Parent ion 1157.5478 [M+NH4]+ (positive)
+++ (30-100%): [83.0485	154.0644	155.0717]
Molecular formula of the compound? C20H14I6N2O6
MS2 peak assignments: 83.0485 C5H7O+
How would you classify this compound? Benzoic acids and derivatives
Suggested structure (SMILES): C(=O)(CCCCC(=O)Nc1c(I)cc(I)c(C(=O)O)c1I)Nc1c(I)cc(I)c(C(=O)O)c1I
Name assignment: Iodipamide
Instrument: Orbitrap ID-X
CE: NCE 60%
